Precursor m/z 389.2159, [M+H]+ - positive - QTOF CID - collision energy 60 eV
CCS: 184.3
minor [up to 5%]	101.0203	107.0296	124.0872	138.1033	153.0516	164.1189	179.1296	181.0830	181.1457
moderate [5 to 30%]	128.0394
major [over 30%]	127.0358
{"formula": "C21H26F2N4O", "groups": "amide; benzene ring; piperidine; aryl fluoride", "smiles": "N1(C(=O)C2(c3cc(F)cc(F)c3)CCCC2)CCC(c2n[nH]c(CC)n2)CC1"}
